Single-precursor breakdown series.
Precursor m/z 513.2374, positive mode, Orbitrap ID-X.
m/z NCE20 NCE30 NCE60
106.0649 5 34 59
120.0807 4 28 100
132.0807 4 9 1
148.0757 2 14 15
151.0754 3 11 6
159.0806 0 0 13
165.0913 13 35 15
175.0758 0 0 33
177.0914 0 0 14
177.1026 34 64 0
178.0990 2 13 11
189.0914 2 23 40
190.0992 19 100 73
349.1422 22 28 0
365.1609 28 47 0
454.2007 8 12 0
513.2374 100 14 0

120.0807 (C8H10N+) becomes the base peak at high energy, while 513.2374 (C29H32F3N2O3+) holds that role at low energy.
adduct: [M+H]+
fragments: 454.2007 C27H27F3NO2+; 365.1609 C20H22F3NO2+; 349.1422 C20H20F3O2+; 190.0992 C12H14O2+; 189.0914 C12H13O2+; 178.0990 C11H14O2+; 177.1026 C10H13N2O+; 177.0914 C11H13O2+
formula: C29H31F3N2O3
smiles: CNC(=O)C(c1ccccc1)N1CCc2cc(OC)c(OC)cc2C1CCc1ccc(C(F)(F)F)cc1
name: Almorexant
